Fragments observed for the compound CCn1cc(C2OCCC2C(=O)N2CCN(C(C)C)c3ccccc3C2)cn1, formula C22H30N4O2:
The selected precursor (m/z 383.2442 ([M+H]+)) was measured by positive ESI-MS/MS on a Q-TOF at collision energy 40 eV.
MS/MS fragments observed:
189.139 100 C12H17N2+
217.134 99 C13H17N2O+
132.081 64 C9H10N+
175.087 64 C10H11N2O+
148.112 42 C10H14N+
146.097 37 C10H12N+
112.076 21 C6H10NO+
117.058 18 C8H7N+
109.076 18 C6H9N2+
172.112 17 C12H14N+
147.092 15 C9H11N2+
118.066 14 C8H8N+
CCS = 187.0
